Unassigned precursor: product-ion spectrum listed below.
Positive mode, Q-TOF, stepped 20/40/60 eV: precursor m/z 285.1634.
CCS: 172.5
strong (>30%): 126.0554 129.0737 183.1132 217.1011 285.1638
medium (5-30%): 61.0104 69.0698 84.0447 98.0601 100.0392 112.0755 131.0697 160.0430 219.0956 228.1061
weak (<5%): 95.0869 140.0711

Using [M+H]+, the arithmetic 285.1634 - 1.0073 gives 284.1561 Da for M.
Q: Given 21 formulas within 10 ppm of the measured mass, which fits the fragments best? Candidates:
C14H24N2O2S +1.0 ppm, 96%
C7H24N8S2 -1.4 ppm, 59%
C9H25ClN6S +4.0 ppm, 55%
C14H24N2O2S accounts for m/z 126.0554 as C6H8NO2+, something the runner-up C7H24N8S2 cannot do.
C14H24N2O2S is favoured by the fragmentation data (+1.0 ppm; RDBE 4).
Assigned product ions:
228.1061 C11H18NO2S+, loss of C3H7N
217.1011 C9H17N2O2S+, loss of C5H8
183.1132 C9H15N2O2+, loss of C5H10S
160.0430 C6H10NO2S+, loss of C8H15N
129.0737 C7H13S+, loss of C7H12N2O2
126.0554 C6H8NO2+, loss of C8H17NS
112.0755 C6H10NO+, loss of C8H15NOS
98.0601 C5H8NO+, loss of C9H17NOS
84.0447 C4H6NO+, loss of C10H19NOS
Structure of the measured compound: N-[2-(cyclopentylsulfanyl)ethyl]-1-ethyl-5-oxopyrrolidine-3-carboxamide, C14H24N2O2S, CCN1CC(C(=O)NCCSC2CCCC2)CC1=O.
